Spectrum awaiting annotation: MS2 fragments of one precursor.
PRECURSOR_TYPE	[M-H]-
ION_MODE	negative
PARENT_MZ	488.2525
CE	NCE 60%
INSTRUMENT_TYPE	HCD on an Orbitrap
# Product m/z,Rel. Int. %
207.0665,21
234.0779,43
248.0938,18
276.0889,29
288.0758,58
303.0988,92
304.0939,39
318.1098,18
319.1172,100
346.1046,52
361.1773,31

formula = C25H31N9O2
groups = amide, methoxy, tertiary amine, aniline nitrogen, benzene ring, indole, piperazine
smiles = COc1nn(C)cc1Nc1nccc(-c2c[nH]c3c(NC(=O)C(C)N4CCN(C)CC4)cccc23)n1
name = golidocitinib
